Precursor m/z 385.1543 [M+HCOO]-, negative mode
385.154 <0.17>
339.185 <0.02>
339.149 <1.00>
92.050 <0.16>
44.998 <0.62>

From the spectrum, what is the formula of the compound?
C15H24N4O3S
Which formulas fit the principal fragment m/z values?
339.149 C15H23N4O3S-; 92.050 C6H6N-
Anyone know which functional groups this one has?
sulfonamide, urea, benzene ring, piperidine
Which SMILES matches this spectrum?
CN(C)S(=O)(=O)N1CCC(CNC(=O)Nc2ccccc2)CC1
Instrument:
Orbitrap ID-X
Collision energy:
NCE 15
